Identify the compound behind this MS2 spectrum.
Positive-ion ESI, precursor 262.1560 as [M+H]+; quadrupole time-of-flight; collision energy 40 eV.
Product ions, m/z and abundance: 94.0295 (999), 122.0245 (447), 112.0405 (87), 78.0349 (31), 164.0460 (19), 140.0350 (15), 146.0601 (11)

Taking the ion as [M+H]+, the neutral mass is 262.1560 - 1.0073 = 261.1487 Da.
9 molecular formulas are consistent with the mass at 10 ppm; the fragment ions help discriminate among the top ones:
C11H20FN3O3 -0.6 ppm, 97%
C7H19N9S +1.2 ppm, 65%
C14H19N3O2 +3.8 ppm, 99%
C9H20ClN7 +7.1 ppm, 92%
C7H16FN9O +9.7 ppm, 65%
Candidate C14H19N3O2 preferred (+3.8 ppm, RDBE 7); candidates such as C11H20FN3O3 achieve the same coverage only with more heteroatom kinds.
Assign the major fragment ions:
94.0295 C5H4NO+, loss of C9H16N2O
78.0349 C5H4N+, loss of C9H16N2O2
Substructures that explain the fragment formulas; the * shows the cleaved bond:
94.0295 *Oc1cccnc1*
78.0349 *c1cccnc1*
Compound: c1(OC(C)C)cccnc1-c1nc(C(C)(C)C)no1; Formula: C14H19N3O2
